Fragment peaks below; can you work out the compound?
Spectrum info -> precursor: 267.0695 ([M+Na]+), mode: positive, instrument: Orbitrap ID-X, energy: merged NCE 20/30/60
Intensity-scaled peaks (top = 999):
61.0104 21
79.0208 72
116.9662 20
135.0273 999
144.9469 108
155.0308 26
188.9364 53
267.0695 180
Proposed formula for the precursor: C8H12N4NaO5+. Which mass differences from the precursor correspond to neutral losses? C5H8O4 (an anhydropentose) to 135.0273. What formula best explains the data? C8H12N4O5. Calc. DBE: 5. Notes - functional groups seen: amide; alcohol. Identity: ribavirin. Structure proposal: NC(=O)c1ncn(C2OC(CO)C(O)C2O)n1.
